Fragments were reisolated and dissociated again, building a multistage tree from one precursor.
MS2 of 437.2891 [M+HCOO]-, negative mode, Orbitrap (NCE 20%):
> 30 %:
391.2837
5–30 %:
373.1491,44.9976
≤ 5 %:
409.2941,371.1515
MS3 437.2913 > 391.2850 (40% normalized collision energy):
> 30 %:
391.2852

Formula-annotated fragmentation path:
C25H41O6- -(CH2O2)-> C24H39O4-
1. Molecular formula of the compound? C24H40O4
2. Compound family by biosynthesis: Terpenoids > Steroids > Cholane steroids
3. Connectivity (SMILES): CC(CCC(=O)O)C1CCC2C3C(O)CC4CC(O)CCC4(C)C3CCC12C
